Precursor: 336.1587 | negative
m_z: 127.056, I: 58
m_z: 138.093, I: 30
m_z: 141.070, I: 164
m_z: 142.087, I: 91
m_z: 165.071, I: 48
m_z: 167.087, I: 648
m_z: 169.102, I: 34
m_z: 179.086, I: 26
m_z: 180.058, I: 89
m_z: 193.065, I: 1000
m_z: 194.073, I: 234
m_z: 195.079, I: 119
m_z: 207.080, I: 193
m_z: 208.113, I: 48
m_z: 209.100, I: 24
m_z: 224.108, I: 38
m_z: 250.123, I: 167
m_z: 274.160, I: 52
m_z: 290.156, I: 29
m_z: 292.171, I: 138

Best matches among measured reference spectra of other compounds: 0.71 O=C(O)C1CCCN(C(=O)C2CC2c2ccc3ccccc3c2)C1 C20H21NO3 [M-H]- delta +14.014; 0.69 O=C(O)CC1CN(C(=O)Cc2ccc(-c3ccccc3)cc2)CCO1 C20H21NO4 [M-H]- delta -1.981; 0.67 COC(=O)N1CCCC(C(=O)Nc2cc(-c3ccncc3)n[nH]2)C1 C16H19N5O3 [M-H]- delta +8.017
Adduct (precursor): [M-H]-
What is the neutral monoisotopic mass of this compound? 337.1678
Molecular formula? C21H23NO3
Formula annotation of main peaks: 292.171 C20H22NO-, 250.123 C17H16NO-, 207.080 C15H11O-, 195.079 C14H11O-, 194.073 C14H10O-, 193.065 C14H9O-, 167.087 C13H11-, 141.070 C11H9-
Which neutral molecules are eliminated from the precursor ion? CO2 (carbon dioxide) to 292.171
2D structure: CC1CN(C(=O)C2CC2c2ccc3ccccc3c2)CC1CC(=O)O
MS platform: Bruker timsTOF Pro 2
Collision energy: 40 eV
CCS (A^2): 208.7
